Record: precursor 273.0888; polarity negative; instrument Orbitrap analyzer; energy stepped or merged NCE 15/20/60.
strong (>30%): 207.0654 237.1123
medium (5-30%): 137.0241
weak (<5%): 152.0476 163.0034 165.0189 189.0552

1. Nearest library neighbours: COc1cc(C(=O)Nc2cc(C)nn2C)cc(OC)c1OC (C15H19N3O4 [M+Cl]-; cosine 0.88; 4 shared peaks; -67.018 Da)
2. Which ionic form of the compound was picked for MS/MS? [M+Cl]-
3. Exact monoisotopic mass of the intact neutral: 238.1205
4. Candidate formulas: C7H19N4O3P (-0.3 ppm), C14H19FS (+1.0 ppm), C8H19ClN4O2 (-1.1 ppm), C11H20F2OS (-3.8 ppm), C13H18O4 (-4.7 ppm); 6 CHNOPSFCl formulas within 5 ppm
5. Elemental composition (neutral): C13H18O4
6. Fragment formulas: 237.1123 C13H17O4-, 207.0654 C11H11O4-, 165.0189 C8H5O4-, 137.0241 C7H5O3-
7. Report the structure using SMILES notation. O=C(CCC)c1c(OC)cc(O)c(CC)c1O
8. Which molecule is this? Deoxyphomalone
9. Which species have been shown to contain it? Leptosphaeria etheridgei
